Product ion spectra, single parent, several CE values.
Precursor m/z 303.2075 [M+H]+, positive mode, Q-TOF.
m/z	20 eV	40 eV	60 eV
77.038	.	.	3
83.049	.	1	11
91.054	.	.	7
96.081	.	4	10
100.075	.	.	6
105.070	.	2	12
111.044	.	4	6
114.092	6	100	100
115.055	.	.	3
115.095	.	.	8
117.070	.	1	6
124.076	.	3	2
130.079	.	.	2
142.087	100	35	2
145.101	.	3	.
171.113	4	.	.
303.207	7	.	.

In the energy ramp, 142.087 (C7H12NO2+) starts as the base peak and 114.092 (C6H12NO+) ends as it.
Fragmentation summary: 142.087 C7H12NO2+; 114.092 C6H12NO+; 96.081 C6H10N+; 83.049 C5H7O+. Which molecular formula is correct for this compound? C18H26N2O2. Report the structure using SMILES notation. CNC(=O)CCCCC(=O)N1CC(C)(C)C1c1ccccc1. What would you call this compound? 6-(3,3-dimethyl-2-phenylazetidin-1-yl)-N-methyl-6-oxohexanamide.
